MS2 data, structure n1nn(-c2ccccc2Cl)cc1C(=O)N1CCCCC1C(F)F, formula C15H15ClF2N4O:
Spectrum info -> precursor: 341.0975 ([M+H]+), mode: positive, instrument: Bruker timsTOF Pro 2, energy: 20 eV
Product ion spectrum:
LARGE (30-100%): 180.0217 313.0917
MEDIUM (5-30%): 116.0875 134.0779 162.0729 178.0060 198.0123 285.0964 293.0852
